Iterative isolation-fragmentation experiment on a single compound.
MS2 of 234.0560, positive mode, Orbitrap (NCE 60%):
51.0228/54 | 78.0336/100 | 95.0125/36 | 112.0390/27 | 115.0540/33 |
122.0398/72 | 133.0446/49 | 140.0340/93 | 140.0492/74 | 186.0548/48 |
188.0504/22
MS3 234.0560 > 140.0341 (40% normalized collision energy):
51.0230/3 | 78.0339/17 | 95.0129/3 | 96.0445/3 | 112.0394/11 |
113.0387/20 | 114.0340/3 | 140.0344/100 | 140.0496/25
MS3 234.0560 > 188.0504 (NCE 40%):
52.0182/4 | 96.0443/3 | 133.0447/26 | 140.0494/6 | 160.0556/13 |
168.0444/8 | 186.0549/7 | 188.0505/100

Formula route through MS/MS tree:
C12H9FNO3+ -(C6H3F)-> C6H6NO3+
C12H9FNO3+ -(CH2O2)-> C11H7FNO+
ADDUCT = [M+H]+
FORMULA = C12H8FNO3
SMILES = O=C(O)c1ccc(=O)n(-c2ccccc2F)c1
